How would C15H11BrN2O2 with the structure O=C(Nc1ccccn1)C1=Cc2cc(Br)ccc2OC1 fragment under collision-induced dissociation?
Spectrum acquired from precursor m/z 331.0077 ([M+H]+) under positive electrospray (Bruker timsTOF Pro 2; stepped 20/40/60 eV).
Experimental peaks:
- +++ (> 30 %): 192.9655 208.9601 236.9551 331.0083
- ++ (5–30 %): 78.0345 102.0470 114.0469 121.0402 130.0419 132.0575 312.9975
- + (≤ 5 %): 158.0367 276.9980 311.9905
Collision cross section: 170.9
